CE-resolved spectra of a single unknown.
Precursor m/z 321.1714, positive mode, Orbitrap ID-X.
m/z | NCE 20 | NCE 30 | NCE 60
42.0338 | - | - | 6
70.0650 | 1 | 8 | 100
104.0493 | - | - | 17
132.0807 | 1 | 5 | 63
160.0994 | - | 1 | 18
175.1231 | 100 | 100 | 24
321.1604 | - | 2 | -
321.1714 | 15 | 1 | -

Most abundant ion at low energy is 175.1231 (C11H15N2+); at high energy it is 70.0650 (C4H8N+).
- Ion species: [M+H]+
- MS2 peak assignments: 175.1231 C11H15N2+, 160.0994 C10H12N2+, 132.0807 C9H10N+, 104.0493 C7H6N+, 70.0650 C4H8N+
- Formula: C19H20N4O
- Structure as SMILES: n1nc(-c2ccccc2)oc1CN1CCN(c2ccccc2)CC1
